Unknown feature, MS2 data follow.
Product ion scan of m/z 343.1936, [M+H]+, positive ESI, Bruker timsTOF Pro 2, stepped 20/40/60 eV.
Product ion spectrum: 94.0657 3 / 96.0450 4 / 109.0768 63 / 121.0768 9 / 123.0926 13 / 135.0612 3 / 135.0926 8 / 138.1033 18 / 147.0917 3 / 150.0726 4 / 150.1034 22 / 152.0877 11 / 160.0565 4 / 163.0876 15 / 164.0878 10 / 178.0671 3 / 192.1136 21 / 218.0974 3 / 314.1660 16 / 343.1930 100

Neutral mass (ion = [M+H]+): 343.1936 - 1.0073 = 342.1863 Da.
Elemental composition C19H23FN4O (+2.1 ppm, RDBE 10), picked from 42 formulas within 10 ppm.
Key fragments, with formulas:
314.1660 C18H21FN3O+, loss of CH3N
192.1136 C10H14N3O+, loss of C9H10FN
164.0878 C10H11FN+, loss of C9H13N3O
163.0876 C9H11N2O+, loss of C10H13FN2
160.0565 C10H7FN+, loss of C9H17N3O
152.0877 C9H11FN+, loss of C10H13N3O
96.0450 C5H6NO+, loss of C14H18FN3
Here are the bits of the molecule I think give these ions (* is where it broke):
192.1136 *C(=O)C1CNCC1c1cnn(C)c1C
152.0877 *N1CCc2ccc(F)cc2C1
96.0450 *C(=O)C1CNCC1*
Compound: Cc1c(C2CNCC2C(=O)N2CCc3ccc(F)cc3C2)cnn1C; Formula: C19H23FN4O
